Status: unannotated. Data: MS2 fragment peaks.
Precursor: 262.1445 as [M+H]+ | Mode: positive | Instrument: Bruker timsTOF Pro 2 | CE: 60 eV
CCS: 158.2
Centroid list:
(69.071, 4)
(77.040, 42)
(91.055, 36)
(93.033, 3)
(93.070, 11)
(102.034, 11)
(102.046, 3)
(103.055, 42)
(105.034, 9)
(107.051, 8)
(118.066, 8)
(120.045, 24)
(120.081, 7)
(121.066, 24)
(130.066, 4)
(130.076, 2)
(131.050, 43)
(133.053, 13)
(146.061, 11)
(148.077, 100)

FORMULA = C15H19NO3
SMILES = CC(C)=CCN1CCOc2ccccc2C1C(=O)O
